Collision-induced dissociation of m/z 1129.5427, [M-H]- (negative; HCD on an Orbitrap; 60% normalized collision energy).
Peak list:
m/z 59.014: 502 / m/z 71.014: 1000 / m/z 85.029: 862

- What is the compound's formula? C55H86O24
- Which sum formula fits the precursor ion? C55H85O24-
- Assigned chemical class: Lipids and lipid-like molecules > Prenol lipids > Terpene glycosides
- NP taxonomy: Terpenoids > Triterpenoids
- Translate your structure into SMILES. CC=C(C)C(=O)OC1C(OC(C)=O)C2(CO)C(O)CC3(C)C(=CCC4C5(C)CCC(OC6OC(C(=O)O)C(OC7OC(CO)C(O)C(O)C7O)C(O)C6OC6OC(CO)C(O)C(O)C6O)C(C)(CO)C5CCC43C)C2CC1(C)C
- Assigned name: beta-Escin
- Anyone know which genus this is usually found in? Aesculus
